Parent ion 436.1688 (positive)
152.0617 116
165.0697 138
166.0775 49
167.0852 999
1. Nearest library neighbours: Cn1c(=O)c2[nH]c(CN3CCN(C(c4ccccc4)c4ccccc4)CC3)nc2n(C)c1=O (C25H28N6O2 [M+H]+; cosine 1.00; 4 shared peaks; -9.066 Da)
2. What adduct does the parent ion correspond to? [M+H]+
3. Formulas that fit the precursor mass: C24H25N3O3S (-0.3 ppm), C15H27FN7O3PS (-0.6 ppm), C17H31ClN5O2PS (-2.2 ppm), C14H34N3O6PS2 (-2.6 ppm), C15H25N5O10 (+3.2 ppm); 91 CHNOPSFCl formulas within 5 ppm
4. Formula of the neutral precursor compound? C24H25N3O3S
5. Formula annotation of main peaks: 167.0852 C13H11+; 166.0775 C13H10+; 165.0697 C13H9+
6. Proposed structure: Cc1ccc(N2CCCS2(=O)=O)cc1NC(=O)NC(c1ccccc1)c1ccccc1
7. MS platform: Orbitrap ID-X
8. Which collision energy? 60% (normalized)
